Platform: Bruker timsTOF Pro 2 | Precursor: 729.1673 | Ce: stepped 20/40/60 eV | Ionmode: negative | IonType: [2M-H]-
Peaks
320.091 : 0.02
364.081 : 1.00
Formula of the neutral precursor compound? C18H14F3NO4. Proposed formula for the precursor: C36H27F6N2O8-.
